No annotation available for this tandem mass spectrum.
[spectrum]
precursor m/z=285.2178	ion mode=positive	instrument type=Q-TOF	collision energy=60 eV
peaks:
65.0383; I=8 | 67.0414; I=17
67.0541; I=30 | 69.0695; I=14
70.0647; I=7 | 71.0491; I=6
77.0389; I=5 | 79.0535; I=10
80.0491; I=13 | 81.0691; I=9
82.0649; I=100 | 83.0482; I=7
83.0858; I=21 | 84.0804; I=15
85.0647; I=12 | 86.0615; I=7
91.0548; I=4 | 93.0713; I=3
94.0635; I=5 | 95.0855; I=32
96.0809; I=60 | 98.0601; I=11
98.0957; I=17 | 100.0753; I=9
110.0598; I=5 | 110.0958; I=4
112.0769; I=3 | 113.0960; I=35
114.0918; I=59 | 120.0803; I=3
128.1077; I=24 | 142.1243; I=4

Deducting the [M+H]+ adduct from the precursor gives 285.2178 - 1.0073 = 284.2105 Da.
4 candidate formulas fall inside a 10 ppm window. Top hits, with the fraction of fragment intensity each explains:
C15H28N2O3 +1.9 ppm, 95%
C13H25FN6 -6.9 ppm, 80%
C8H25FN8O2 +7.3 ppm, 2%
C15H28F4 -7.7 ppm, 0%
C13H25FN6 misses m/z 128.1077; C15H28N2O3 gets it as C7H14NO+.
Formula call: C15H28N2O3 | +1.9 ppm | RDBE 3
Which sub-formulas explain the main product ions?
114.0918 C6H12NO+, loss of C9H17NO2
113.0960 C7H13O+, loss of C8H16N2O2
96.0809 C6H10N+, loss of C9H19NO3
95.0855 C7H11+, loss of C8H18N2O3
82.0649 C5H8N+, loss of C10H21NO3
Proposed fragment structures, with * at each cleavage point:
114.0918 *N1CCCC1(*)COC
113.0960 *CCC1CCOCC1
Identification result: 2-(methoxymethyl)-N-methyl-1-[2-(oxan-4-yl)ethyl]pyrrolidine-2-carboxamide (C15H28N2O3) with SMILES CNC(=O)C1(COC)CCCN1CCC1CCOCC1.
